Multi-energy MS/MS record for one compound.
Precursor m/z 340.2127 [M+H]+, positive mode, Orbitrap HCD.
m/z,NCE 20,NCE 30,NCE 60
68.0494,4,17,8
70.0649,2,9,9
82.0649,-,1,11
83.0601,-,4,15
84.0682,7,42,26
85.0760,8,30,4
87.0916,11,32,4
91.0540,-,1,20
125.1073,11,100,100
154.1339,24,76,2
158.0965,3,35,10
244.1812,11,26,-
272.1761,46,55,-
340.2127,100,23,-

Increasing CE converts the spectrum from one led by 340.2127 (C19H26N5O+) to one led by 125.1073 (C7H13N2+).
Predicted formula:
C19H25N5O
Structure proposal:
O=C(C(c1ccccc1)n1cccn1)N1CCC(N2CCNCC2)C1
